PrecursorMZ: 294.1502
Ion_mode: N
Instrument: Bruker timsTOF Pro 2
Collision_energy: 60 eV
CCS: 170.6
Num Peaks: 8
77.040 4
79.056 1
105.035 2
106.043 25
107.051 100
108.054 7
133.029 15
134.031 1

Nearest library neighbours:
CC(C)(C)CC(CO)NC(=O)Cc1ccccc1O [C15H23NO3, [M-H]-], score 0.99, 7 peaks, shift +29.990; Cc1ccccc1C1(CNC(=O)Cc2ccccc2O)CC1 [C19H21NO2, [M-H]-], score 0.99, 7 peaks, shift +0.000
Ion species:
[M-H]-
Monoisotopic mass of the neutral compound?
295.1572
Formulas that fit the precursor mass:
C19H21NO2 (+0.8 ppm), C9H19F2N7O2 (+2.2 ppm), C12H26NO5P (+8.9 ppm), C15H17N7 (+9.9 ppm); 20 CHNOPSFCl formulas within 10 ppm
What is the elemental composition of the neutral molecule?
C19H21NO2
Give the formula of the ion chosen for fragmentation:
C19H20NO2-
Functional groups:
amide, phenol, benzene ring
Predicted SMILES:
O=C(Cc1ccccc1O)NC(Cc1ccccc1)C1CC1
